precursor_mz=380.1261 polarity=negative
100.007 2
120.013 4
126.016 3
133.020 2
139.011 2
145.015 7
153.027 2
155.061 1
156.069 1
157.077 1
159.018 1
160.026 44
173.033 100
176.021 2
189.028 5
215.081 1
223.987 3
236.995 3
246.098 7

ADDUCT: [M-H]-
FORMULA: C15H22F3N3O3S
FRAGMENTS: 236.995 C7H4F3N2O2S-; 173.033 C7H4F3N2-; 120.013 C3H6NO2S-
GROUPS: alcohol, sulfonamide, pyridine, pyrrolidine, trifluoromethyl
SMILES: CC(C)(CO)CNc1ncc(S(=O)(=O)N2CCCC2)cc1C(F)(F)F
INSTRUMENT: Bruker timsTOF Pro 2
COLLISION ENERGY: 60 eV
CCS: 183.4
